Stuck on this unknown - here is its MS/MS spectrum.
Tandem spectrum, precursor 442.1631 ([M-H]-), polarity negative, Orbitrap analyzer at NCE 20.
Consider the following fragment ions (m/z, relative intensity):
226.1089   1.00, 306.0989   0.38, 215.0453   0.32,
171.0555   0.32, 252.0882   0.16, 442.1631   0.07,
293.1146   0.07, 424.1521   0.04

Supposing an [M-H]- ion, M works out to 442.1631 + 1.0073 = 443.1704 Da.
90 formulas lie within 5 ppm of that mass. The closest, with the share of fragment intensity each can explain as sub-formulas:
C19H26FN3O8 0.0 ppm, 100%
C23H21N7O3 -0.5 ppm, 100%
C15H25N9O5S +1.0 ppm, 100%
C10H28F3N9O3S2 -1.1 ppm, 100%
C19H25F3N5O2P +1.3 ppm, 100%
Fragment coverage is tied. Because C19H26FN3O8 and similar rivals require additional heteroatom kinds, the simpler C23H21N7O3 is chosen (-0.5 ppm; RDBE 17).
With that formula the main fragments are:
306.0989 C16H12N5O2-, loss of C7H8N2O
293.1146 C15H13N6O-, loss of C8H7NO2
252.0882 C13H10N5O-, loss of C10H10N2O2
226.1089 C12H12N5-, loss of C11H8N2O3
215.0453 C11H7N2O3-, loss of C12H13N5
Substructure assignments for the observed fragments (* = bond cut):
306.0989 *C(=O)C(*)CC(=O)Nc1n[nH]c(CCc2c[nH]c3ccccc23)n1
293.1146 *NC(*)CC(=O)Nc1n[nH]c(CCc2c[nH]c3ccccc23)n1
252.0882 *C(=O)Nc1n[nH]c(CCc2c[nH]c3ccccc23)n1
226.1089 *Nc1n[nH]c(CCc2c[nH]c3ccccc23)n1
The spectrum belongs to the C23H21N7O3 compound O=C(CC1NC(=O)c2ccccc2NC1=O)Nc1n[nH]c(CCc2c[nH]c3ccccc23)n1.
